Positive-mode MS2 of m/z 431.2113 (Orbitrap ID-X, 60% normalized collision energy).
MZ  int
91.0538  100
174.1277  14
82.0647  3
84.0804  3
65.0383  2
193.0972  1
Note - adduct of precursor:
[M+H]+
Top-ranked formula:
C22H30N4O3S
Formula, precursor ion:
C22H31N4O3S+
Putative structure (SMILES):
CCN1CCCn2cc(S(=O)(=O)NC3CCN(Cc4ccccc4)CC3)cc2C1=O
Substance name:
N-(1-BENZYLPIPERIDIN-4-YL)-2-ETHYL-1-OXO-1H,2H,3H,4H,5H-PYRROLO[1,2-A][1,4]DIAZEPINE-8-SULFONAMIDE
